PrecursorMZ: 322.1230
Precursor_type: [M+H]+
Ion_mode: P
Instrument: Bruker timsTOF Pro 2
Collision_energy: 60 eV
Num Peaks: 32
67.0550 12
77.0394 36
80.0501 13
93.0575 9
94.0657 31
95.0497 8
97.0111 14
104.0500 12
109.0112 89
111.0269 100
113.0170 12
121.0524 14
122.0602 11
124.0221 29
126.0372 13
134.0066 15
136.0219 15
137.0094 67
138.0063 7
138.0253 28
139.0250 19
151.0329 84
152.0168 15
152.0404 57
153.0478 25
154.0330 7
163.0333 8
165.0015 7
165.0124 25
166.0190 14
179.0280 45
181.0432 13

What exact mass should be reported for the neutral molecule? 321.1147
Formula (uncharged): C15H19N3O3S
Annotate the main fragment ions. 179.0280 C8H7N2OS+, 165.0124 C7H5N2OS+, 153.0478 C7H9N2S+, 152.0404 C7H8N2S+, 151.0329 C7H7N2S+, 138.0253 C6H6N2S+, 136.0219 C7H6NS+, 94.0657 C6H8N+
The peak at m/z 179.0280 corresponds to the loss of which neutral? C7H13NO2
Compute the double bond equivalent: 8
Anyone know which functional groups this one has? amide; furan; thiazole
Which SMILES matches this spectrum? CCC(C)CC(=O)Nc1nc(-c2cc(C(N)=O)oc2C)cs1
